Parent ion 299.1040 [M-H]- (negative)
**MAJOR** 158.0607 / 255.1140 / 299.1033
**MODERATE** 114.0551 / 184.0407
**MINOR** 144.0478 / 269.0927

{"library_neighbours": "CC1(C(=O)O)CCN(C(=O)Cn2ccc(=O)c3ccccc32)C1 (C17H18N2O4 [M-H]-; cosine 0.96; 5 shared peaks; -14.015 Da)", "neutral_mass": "300.1110", "formula": "C16H16N2O4", "smiles": "O=C(O)C1CCN(C(=O)Cn2ccc(=O)c3ccccc32)C1", "instrument": "Bruker timsTOF Pro 2", "collision_energy": "20 eV", "ccs": "180.0"}
